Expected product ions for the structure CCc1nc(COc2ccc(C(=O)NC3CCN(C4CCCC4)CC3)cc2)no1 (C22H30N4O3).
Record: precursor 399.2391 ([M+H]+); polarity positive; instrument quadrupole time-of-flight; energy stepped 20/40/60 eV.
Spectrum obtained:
large [30-100%] | 399.241	231.078
medium [5-30%] | 152.144	111.056
small [0-5%] | 84.082
